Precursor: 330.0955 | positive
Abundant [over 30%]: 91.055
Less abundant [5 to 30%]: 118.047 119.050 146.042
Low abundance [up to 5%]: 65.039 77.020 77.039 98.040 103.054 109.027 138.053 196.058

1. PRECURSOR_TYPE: [M+H]+
2. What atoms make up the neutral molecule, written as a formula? C15H14F3NO4
3. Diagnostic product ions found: 91.055 = benzyl/tropylium
4. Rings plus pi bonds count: 8
5. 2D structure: OC(=O)C1(C(F)(F)F)CCN(C(=O)C2COc3ccccc32)C1
6. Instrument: Bruker timsTOF Pro 2
7. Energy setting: 60 eV
8. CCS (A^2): 166.8
